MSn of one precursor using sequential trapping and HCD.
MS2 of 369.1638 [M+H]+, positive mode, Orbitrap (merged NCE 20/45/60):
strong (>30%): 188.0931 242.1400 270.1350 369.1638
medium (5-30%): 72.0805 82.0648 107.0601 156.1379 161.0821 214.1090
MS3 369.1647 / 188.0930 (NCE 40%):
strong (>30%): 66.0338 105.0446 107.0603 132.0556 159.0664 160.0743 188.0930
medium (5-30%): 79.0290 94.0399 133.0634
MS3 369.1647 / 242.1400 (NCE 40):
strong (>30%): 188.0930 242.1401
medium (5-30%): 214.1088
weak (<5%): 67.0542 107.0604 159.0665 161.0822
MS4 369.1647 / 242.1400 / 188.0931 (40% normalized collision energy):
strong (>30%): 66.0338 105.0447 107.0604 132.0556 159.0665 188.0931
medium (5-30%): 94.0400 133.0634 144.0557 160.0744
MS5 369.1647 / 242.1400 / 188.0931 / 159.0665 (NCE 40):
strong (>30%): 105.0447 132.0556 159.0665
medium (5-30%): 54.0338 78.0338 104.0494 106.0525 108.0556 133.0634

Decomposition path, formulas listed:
C16H20F3N6O+, minus C7H10F3NO gives C9H10N5+
C16H20F3N6O+, minus C3H4F3NO gives C13H16N5+, minus C4H6 gives C9H10N5+, minus CH3N gives C8H7N4+
Q: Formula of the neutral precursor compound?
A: C16H19F3N6O
Q: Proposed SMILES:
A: Cn1nccc1-c1ccc(N2CCC(C(=O)NCC(F)(F)F)CC2)nn1
